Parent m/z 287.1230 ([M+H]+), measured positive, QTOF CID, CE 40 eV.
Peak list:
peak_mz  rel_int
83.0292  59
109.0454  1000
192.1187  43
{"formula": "C13H19FN2O2S", "smiles": "CS(=O)(=O)NC1CCN(Cc2ccccc2F)CC1", "name": "N-{1-[(2-fluorophenyl)methyl]piperidin-4-yl}methanesulfonamide"}
